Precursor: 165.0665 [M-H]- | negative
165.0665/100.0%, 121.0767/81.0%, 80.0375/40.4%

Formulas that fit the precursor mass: C8H10N2O2 (-2.7 ppm)
Which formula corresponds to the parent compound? C8H10N2O2
Major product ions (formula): 121.0767 C7H9N2-, 80.0375 C4H4N2-
SMILES: O=C(O)C1CCn2cncc2C1
MS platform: Orbitrap ID-X
Which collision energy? NCE 30
